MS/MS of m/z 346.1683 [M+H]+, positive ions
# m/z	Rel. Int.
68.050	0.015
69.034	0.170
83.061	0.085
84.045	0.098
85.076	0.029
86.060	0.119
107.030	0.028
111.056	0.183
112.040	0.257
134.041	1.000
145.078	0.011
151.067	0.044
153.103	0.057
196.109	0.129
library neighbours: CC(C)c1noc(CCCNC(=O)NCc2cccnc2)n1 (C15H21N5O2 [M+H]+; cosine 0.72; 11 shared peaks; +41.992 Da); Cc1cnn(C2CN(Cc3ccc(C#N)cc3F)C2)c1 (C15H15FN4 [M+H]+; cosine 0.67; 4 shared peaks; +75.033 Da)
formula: C17H20FN5O2
fragments: 196.109 C9H14N3O2+; 134.041 C8H5FN+; 69.034 C4H5O+
smiles: CC(C)c1noc(CCCNC(=O)NCc2ccc(C#N)cc2F)n1
instrument: Bruker timsTOF Pro 2
collision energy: 40 eV
ccs: 186.7
